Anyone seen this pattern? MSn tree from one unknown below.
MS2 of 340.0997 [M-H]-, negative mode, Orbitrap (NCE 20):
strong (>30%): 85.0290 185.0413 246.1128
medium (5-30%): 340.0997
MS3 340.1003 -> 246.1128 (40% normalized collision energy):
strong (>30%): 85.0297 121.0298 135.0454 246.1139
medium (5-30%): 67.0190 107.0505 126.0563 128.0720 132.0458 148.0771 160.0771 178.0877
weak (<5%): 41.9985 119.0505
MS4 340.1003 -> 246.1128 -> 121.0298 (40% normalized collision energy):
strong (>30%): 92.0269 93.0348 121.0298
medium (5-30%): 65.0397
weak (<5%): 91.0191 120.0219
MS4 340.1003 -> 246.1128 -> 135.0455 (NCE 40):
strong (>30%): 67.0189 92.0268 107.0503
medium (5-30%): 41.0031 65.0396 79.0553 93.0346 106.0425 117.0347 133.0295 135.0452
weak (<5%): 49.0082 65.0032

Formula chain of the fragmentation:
C16H16F2NO5- -(C2F2O2)-> C14H16NO3- -(C7H11NO)-> C7H5O2-
C16H16F2NO5- -(C2F2O2)-> C14H16NO3- -(C6H9NO)-> C8H7O2-
1. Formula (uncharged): C16H17F2NO5
2. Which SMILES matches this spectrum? O=C(O)C1(C(=O)N2CCOC(c3cccc(OC(F)F)c3)C2)CC1
